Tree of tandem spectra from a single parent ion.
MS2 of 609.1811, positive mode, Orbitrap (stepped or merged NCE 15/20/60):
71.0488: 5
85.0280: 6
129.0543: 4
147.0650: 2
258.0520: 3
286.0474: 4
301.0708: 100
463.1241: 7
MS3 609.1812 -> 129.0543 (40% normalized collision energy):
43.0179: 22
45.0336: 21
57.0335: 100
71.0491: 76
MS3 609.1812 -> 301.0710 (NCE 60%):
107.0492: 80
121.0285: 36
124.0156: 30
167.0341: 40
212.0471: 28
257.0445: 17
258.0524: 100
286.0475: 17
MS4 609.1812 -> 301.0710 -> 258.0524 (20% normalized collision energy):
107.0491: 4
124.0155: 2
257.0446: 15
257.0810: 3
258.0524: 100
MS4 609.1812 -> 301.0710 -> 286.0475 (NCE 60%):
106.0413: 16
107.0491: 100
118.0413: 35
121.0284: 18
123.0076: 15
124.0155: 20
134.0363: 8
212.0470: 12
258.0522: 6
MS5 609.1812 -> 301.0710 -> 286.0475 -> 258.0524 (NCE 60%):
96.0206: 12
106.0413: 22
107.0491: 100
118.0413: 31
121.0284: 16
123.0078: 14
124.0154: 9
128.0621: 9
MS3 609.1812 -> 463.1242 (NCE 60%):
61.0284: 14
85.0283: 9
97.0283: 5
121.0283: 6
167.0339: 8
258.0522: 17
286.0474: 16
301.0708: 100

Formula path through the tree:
C28H33O15+ -(C22H24O12)-> C6H9O3+
C28H33O15+ -(C12H20O9)-> C16H13O6+ -(C2H3O)-> C14H10O5+
C28H33O15+ -(C12H20O9)-> C16H13O6+ -(CH3)-> C15H10O6+ -(CO)-> C14H10O5+
C28H33O15+ -(C6H10O4)-> C22H23O11+
Adduct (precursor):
[M+H]+
Elemental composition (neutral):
C28H32O15
Propose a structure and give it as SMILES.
COc1ccc(-c2oc3cc(OC4OC(C)C(O)C(O)C4O)cc(O)c3c(=O)c2OC2OC(CO)C(O)C(O)C2O)cc1
